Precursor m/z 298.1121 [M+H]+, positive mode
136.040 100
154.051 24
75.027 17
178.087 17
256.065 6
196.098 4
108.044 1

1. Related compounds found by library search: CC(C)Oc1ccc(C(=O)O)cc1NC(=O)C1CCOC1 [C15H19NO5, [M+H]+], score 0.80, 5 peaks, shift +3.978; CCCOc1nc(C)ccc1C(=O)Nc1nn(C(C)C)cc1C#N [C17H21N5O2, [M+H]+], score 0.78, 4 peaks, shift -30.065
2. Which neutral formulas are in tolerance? C14H19NO4S (+4.5 ppm), C7H14ClF2N9 (+6.6 ppm), C15H12FN5O (+7.5 ppm), C9H17F2N5O2S (-7.7 ppm), C11H15N5O5 (-8.4 ppm); 33 CHNOPSFCl formulas within 10 ppm
3. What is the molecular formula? C14H19NO4S
4. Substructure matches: carboxylic acid, amide, thioether, benzene ring
5. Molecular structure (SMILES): c1cc(OC(C)C)c(NC(=O)C(C)SC)cc1C(=O)O
6. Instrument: Bruker timsTOF Pro 2
7. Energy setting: 20 eV
